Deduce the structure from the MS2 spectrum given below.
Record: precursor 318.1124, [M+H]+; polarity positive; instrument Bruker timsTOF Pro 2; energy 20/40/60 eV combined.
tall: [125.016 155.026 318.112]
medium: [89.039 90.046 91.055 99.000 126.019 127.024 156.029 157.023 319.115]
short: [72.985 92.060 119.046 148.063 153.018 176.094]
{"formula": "C15H16ClN5O", "smiles": "CCn1cnc2c(NCc3cccc(Cl)c3OC)ncnc21"}
